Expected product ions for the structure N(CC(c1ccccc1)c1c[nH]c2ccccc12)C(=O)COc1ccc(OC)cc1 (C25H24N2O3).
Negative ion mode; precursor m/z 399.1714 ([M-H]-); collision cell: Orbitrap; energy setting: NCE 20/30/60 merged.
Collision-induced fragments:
HIGH (above 30% of base peak): 107.037	108.021 [C6H4O2-]	165.042 [C8H7NO3-]	180.065 [C9H10NO3-]	399.169 [C25H23N2O3-]
MID (5-30%): 122.060 [C7H8NO-]	123.044 [C7H7O2-]	134.024 [C7H4NO2-]	205.088	220.075 [C15H10NO-]
LOW (below 5%): 41.998 [CNO-]	128.050 [C9H6N-]	132.044 [C8H6NO-]	206.096 [C15H12N-]	218.096 [C16H12N-]
